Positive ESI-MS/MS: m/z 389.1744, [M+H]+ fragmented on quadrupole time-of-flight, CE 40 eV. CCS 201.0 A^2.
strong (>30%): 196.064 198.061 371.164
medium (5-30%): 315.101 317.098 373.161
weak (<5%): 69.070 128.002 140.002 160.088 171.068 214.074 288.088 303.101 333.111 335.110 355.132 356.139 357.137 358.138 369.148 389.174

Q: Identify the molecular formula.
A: C20H25ClN4O2
Q: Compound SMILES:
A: CC(C)(C)c1ccc(O)c(NC(=O)c2nc(N3CCCCC3)ncc2Cl)c1
